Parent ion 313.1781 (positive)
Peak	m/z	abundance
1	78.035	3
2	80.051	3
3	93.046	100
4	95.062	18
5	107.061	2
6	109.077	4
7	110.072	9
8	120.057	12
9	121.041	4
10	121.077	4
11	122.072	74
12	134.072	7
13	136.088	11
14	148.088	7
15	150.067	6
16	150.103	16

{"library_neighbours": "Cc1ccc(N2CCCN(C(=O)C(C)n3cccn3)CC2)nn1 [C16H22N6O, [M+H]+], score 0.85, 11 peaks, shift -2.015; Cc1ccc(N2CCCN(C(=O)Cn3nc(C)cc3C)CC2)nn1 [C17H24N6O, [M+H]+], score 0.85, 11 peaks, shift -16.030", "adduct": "[M+H]+", "neutral_mass": "312.1699", "formula": "C16H20N6O", "precursor_ion": "C16H21N6O+", "smiles": "c1(C)ccc(N2CCCN(C(=O)c3ccnc(C)n3)CC2)nn1", "instrument": "Bruker timsTOF Pro 2", "collision_energy": "60 eV", "ccs": "168.7"}
